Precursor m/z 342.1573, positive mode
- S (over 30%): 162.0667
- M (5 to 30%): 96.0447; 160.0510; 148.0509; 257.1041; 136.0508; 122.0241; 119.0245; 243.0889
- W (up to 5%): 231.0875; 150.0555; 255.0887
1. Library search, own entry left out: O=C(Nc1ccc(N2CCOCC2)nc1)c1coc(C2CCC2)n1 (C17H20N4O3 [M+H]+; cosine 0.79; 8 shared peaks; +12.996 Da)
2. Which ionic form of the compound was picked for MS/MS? [M+H]+
3. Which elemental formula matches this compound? C17H19N5O3
4. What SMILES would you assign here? O=C1CN(c2ccc(NC(=O)c3coc(C4CCC4)n3)cn2)CCN1
5. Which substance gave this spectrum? 2-cyclobutyl-N-[6-(3-oxopiperazin-1-yl)pyridin-3-yl]-1,3-oxazole-4-carboxamide
6. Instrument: Bruker timsTOF Pro 2
7. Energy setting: 60 eV
8. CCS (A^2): 193.6
